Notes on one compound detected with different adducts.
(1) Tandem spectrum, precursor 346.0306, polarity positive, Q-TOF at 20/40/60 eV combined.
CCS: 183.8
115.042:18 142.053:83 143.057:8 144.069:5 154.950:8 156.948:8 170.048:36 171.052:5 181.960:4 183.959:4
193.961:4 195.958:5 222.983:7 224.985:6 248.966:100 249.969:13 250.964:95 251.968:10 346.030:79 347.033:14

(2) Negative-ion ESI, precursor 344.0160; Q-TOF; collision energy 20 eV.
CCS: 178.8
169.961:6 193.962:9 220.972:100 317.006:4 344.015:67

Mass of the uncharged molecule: 345.0233 from 346.0306 as [M+H]+, 345.0233 from 344.0160 as [M-H]-.
- Best-fit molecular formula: C14H12BrN5O
- Assigned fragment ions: from the [M+H]+ precursor, 248.966 C10H6BrN2O+; 170.048 C8H4N5+; 154.950 C6H4Br+; 144.069 C9H8N2+; 142.053 C9H6N2+
- Which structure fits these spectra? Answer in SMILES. Cn1cc(NC(=O)c2cnn(-c3ccc(Br)cc3)c2)cn1
